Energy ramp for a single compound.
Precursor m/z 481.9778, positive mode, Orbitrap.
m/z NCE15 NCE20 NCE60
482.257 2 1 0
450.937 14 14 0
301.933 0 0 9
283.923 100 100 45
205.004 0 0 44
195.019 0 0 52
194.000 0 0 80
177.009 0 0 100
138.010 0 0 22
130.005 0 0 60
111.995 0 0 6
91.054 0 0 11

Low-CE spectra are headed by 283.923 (C9H4BrClN3O+); high-CE spectra are headed by 177.009 (C8H4ClN3+).
Question: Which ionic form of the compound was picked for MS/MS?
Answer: [M+H]+
Question: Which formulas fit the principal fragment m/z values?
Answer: 450.937 C17H10BrCl2N4O2+; 283.923 C9H4BrClN3O+; 194.000 C9H5ClNO2+; 177.009 C8H4ClN3+; 138.010 C7H5ClN+; 91.054 C7H7+
Question: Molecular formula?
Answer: C18H14BrCl2N5O2
Question: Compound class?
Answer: Pyridines and derivatives / Pyrazolylpyridines
Question: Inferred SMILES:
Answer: CNC(=O)c1cc(Cl)cc(C)c1NC(=O)c1cc(Br)nn1-c1ncccc1Cl
Question: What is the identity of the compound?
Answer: Chlorantraniliprole
